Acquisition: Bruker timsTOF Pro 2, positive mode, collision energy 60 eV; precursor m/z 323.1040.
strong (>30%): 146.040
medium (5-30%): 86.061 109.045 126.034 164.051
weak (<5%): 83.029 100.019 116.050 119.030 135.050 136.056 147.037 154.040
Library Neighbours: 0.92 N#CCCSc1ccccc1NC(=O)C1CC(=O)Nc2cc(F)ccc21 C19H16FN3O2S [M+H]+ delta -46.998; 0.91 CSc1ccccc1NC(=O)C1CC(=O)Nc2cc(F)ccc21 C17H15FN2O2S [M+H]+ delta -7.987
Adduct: [M+H]+
Candidate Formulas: C7H17ClF2N6O4 (-0.2 ppm), C15H15FN2O5 (+0.7 ppm), C13H23ClN2OS2 (+8.4 ppm); 71 CHNOPSFCl formulas within 10 ppm
Formula: C15H15FN2O5
Smiles: O=C1CC(C(=O)N2CCOC(C(=O)O)C2)c2ccc(F)cc2N1
